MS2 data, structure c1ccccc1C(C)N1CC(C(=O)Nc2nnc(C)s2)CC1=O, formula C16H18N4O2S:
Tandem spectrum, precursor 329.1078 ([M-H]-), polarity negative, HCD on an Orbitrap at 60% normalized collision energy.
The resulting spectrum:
41.0140|6.8, 41.9980|8.1, 57.9751|3.9, 66.0345|2.7, 96.0086|3.1, 114.0128|5.5, 122.0118|6.7, 123.0197|4.6, 152.0462|3.5, 174.0923|2.9, 202.0871|13.9, 256.1092|100.0
